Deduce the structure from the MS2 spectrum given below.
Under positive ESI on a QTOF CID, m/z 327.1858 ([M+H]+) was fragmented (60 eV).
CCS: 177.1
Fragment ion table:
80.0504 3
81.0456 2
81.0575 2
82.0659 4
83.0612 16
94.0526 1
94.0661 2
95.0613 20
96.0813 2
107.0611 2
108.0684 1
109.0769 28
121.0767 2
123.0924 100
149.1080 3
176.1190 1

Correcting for [M+H]+, the parent compound comes out at 327.1858 - 1.0073 = 326.1785 Da.
Note: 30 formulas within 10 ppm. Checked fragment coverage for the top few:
C13H20F2N8 +1.9 ppm, 100%
C15H26N4O2S +2.7 ppm, 100%
C12H22N8O3 -9.1 ppm, 100%
Tie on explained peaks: C15H26N4O2S vs C13H20F2N8. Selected C15H26N4O2S at +2.7 ppm, RDBE 5.
Breaking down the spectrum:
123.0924 C7H11N2+, loss of C8H16N2O2S
109.0769 C6H9N2+, loss of C9H18N2O2S
95.0613 C5H7N2+, loss of C10H20N2O2S
83.0612 C4H7N2+, loss of C11H20N2O2S
82.0659 C5H8N+, loss of C10H19N3O2S
Suggested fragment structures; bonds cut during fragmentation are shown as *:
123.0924 *CC(C*)c1ccnn1C
95.0613 *C(*)c1ccnn1C
83.0612 *c1ccnn1C
Hit: N,N-diethyl-3-(1-methyl-1H-pyrazol-5-yl)-8-azabicyclo[3.2.1]octane-8-sulfonamide, C15H26N4O2S, CCN(CC)S(=O)(=O)N1C2CCC1CC(c1ccnn1C)C2
